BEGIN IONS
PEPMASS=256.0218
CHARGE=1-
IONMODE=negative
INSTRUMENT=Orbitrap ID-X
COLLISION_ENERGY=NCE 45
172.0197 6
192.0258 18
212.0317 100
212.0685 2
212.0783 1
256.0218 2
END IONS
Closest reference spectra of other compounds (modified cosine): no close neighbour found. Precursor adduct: [M-H]-. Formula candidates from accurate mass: C14H5F2NO2 (+0.9 ppm), C7H5F2N7S (-1.7 ppm), C11H6F3NO3 (-3.5 ppm); 16 CHNOPSFCl formulas within 5 ppm. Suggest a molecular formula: C11H6F3NO3. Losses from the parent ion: CO2 (carbon dioxide) to 212.0317. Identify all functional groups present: carboxylic acid, benzene ring, pyridine, trifluoromethyl. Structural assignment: O=C(O)c1c[nH]c2c(C(F)(F)F)cccc2c1=O.
